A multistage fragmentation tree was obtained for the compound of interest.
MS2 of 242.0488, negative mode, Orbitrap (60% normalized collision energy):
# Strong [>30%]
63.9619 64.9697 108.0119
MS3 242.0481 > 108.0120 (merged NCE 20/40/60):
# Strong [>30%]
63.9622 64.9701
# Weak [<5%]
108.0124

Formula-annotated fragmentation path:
C10H12NO4S- -(C8H6O2)-> C2H6NO2S-
Question: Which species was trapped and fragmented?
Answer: [M-H]-
Question: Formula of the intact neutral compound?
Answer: C10H13NO4S
Question: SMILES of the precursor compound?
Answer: Cc1ccc(S(=O)(=O)N(C)C)cc1C(=O)O
